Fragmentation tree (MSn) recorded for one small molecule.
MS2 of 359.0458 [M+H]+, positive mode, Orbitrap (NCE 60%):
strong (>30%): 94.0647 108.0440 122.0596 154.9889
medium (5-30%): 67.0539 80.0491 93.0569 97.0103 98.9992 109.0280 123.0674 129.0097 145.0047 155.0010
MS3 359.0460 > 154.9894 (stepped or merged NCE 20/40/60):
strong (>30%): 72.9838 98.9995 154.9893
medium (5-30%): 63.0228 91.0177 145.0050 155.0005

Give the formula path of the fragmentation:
C14H16ClN2O5S+ -(C7H12N2O3S)-> C7H4ClO2+
Formula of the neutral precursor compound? C14H15ClN2O5S. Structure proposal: NC(=O)C1CCS(=O)(=O)C12CN(C(=O)c1ccc(Cl)c(O)c1)C2.
